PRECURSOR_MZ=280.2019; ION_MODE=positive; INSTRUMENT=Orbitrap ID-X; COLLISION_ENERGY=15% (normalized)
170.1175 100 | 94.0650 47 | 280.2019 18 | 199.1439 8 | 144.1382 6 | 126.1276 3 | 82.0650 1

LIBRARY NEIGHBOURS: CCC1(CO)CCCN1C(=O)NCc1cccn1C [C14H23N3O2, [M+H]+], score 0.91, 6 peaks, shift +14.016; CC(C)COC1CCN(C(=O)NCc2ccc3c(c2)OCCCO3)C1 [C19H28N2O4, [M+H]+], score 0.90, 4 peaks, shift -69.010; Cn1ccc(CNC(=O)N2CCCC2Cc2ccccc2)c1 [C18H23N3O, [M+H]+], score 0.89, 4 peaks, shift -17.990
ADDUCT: [M+H]+
FORMULA: C15H25N3O2
FRAGMENTS: 199.1439 C10H19N2O2+; 170.1175 C9H16NO2+; 144.1382 C8H18NO+; 94.0650 C6H8N+
SMILES: CCC1(CO)CCN(C(=O)NCc2cccn2C)CC1
